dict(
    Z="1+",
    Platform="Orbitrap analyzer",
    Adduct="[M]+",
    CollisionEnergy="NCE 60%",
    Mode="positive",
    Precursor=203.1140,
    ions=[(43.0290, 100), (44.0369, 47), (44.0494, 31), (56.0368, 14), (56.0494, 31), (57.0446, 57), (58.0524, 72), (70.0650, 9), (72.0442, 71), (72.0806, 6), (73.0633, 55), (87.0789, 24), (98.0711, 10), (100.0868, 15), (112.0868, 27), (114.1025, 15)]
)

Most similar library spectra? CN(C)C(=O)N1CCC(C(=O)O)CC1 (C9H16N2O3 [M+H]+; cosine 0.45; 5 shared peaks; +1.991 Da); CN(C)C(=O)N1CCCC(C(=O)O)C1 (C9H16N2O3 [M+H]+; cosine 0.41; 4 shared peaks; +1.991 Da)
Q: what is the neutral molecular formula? C7H15N4O3+
Precursor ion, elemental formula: C7H15N4O3+
Annotate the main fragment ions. 112.0868 C5H10N3+; 87.0789 C3H9N3+; 73.0633 C2H7N3+; 72.0442 C3H6NO+; 58.0524 C2H6N2+; 57.0446 C2H5N2+; 56.0494 C3H6N+; 44.0494 C2H6N+
Substructure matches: guanidine
Propose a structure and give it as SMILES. CN=C(NCC1CCOC1)N[N+](=O)O
Chemical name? (+)-Dinotefuran
